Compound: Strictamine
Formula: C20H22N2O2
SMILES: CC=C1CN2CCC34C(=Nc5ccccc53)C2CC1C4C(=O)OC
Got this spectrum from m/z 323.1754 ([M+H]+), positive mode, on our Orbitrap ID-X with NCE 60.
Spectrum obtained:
tall [30-100%] | 156.0807 [C11H10N+]	167.0730 [C12H9N+]	168.0811 [C12H10N+]	169.0762 [C11H9N2+]	180.0810 [C13H10N+]	181.0888 [C13H11N+]	182.0841 [C12H10N2+]	194.0967 [C14H12N+]	204.0809 [C15H10N+]	205.0889 [C15H11N+]	206.0961 [C15H12N+]	218.0967 [C16H12N+]	220.1123 [C16H14N+]	232.1125 [C17H14N+]	234.1274 [C17H16N+]
medium [5-30%] | 154.0649 [C11H8N+]
